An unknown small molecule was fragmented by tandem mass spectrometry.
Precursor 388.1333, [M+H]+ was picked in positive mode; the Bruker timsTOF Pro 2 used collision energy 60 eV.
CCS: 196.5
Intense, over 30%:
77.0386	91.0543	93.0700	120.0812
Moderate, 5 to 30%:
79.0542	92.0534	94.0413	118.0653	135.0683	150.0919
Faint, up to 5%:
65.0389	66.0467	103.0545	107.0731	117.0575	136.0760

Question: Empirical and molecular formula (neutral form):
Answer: C19H21N3O4S
Question: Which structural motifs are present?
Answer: ester, methoxy, pyridine, thiophene, pyrimidine
Question: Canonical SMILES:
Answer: CCOC(=O)c1sc2ncn(Cc3ncc(C)c(OC)c3C)c(=O)c2c1C
